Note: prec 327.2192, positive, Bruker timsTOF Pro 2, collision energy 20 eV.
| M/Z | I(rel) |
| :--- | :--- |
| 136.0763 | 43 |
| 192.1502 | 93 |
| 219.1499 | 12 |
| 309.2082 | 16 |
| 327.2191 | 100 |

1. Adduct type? [M+H]+
2. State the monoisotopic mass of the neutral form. 326.2107
3. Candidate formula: C19H26N4O
4. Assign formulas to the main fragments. 309.2082 C19H25N4+, 192.1502 C11H18N3+, 136.0763 C8H10NO+
5. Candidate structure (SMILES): Cc1cccc(NCC2CCCN2C(=O)c2cc[nH]c2C(C)C)n1
